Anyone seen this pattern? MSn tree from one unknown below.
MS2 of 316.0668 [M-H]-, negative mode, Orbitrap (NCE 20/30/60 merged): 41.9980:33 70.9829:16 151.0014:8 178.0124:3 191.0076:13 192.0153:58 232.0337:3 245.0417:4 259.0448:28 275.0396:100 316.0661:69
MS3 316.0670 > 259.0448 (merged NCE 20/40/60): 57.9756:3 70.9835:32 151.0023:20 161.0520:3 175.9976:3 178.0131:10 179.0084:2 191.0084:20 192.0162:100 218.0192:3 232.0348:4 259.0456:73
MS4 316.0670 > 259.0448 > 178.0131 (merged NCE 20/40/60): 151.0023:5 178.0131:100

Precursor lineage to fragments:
C14H11FN5OS- -(C2H3NO)-> C12H8FN4S- -(C3H3N3)-> C9H5FNS-
Question: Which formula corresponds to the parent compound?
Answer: C14H12FN5OS
Question: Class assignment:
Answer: Thiazoles
Question: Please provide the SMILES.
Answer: N(N=C(C)c1nonc1C)c1nc(-c2ccc(F)cc2)cs1
